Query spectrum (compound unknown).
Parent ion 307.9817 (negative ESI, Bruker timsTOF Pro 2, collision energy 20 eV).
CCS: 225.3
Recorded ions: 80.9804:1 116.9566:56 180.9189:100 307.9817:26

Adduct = [M-H]-
Formula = C10H12ClNO4S2
Smiles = CC1CCN(S(=O)(=O)c2ccc(Cl)s2)C1C(=O)O
